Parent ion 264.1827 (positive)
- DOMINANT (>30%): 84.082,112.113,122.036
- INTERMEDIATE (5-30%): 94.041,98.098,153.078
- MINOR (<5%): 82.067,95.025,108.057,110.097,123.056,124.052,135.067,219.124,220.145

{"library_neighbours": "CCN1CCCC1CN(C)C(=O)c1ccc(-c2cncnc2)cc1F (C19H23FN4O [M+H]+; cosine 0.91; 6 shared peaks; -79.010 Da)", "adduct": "[M+H]+", "formula": "C13H21N5O", "fragments": "122.036 C5H4N3O+, 112.113 C7H14N+, 84.082 C5H10N+", "smiles": "CCN1CCCC1CN(C)C(=O)c1cncnc1N", "instrument": "Bruker timsTOF Pro 2", "collision_energy": "40 eV", "ccs": "161.1"}
